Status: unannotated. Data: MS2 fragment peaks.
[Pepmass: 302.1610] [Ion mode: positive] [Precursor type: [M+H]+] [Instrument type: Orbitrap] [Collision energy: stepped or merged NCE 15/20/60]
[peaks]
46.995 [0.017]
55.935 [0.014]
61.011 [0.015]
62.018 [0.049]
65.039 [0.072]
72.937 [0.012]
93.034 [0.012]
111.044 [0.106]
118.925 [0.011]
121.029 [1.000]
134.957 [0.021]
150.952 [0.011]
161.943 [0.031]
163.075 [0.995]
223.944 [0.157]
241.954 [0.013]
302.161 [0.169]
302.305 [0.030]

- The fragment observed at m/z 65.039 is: C5H5+
- Formula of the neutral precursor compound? C15H19N5O2
- Annotated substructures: amide; benzene ring; pyrrolidine
- Putative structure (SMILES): CC(C)Oc1ccc(C(=O)N2CCC(c3nn[nH]n3)C2)cc1
